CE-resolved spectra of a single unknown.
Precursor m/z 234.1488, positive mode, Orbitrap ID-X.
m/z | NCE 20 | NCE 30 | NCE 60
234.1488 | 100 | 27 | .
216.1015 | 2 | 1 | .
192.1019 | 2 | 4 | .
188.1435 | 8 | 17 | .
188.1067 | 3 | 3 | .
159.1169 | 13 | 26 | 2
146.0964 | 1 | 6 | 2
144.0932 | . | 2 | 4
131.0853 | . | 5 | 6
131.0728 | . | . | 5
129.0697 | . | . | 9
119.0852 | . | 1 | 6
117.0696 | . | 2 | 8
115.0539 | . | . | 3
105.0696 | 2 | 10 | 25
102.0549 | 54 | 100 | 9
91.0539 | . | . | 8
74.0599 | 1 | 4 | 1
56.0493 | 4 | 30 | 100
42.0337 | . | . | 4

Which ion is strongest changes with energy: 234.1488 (C14H20NO2+) at the low end, 56.0493 (C3H6N+) at the high end.
Q: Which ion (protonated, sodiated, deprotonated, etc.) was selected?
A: [M+H]+
Q: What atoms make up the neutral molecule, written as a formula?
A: C14H19NO2
Q: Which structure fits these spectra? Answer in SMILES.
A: Cc1ccccc1C1CC(C)N(CC(=O)O)C1
